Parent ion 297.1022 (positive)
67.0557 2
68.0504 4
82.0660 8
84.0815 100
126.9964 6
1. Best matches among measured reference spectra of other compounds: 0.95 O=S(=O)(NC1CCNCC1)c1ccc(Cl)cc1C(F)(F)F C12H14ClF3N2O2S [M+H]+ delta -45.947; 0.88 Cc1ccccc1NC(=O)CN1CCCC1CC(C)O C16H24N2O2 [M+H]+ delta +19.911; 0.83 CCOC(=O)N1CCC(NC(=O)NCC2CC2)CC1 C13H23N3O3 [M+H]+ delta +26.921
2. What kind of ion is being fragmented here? [M+H]+
3. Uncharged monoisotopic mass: 296.0943
4. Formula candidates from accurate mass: C12H14ClFN6 (-1.1 ppm), C10H10F2N8O (+1.2 ppm), C12H16N4O3S (+2.1 ppm), C13H17N2O4P (+7.9 ppm); 40 CHNOPSFCl formulas within 10 ppm
5. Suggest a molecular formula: C12H16N4O3S
6. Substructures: amide; pyrrolidine; thiazole
7. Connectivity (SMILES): CC(=O)N1CCC(C)(C(=O)Nc2nc(C(N)=O)cs2)C1
8. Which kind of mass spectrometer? Bruker timsTOF Pro 2
9. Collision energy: 60 eV
10. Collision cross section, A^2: 164.2
